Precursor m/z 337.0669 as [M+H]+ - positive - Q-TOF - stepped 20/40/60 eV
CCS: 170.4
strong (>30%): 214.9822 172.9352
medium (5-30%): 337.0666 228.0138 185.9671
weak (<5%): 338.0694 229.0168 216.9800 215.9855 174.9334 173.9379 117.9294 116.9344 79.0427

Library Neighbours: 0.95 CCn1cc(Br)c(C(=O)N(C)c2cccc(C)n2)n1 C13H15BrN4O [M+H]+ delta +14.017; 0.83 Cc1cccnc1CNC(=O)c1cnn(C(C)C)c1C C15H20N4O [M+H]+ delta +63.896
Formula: C14H17BrN4O
Smiles: Cc1cccnc1N(C)C(=O)c1nn(C(C)C)cc1Br
Name: 4-bromo-N-methyl-N-(3-methylpyridin-2-yl)-1-(propan-2-yl)-1H-pyrazole-3-carboxamide
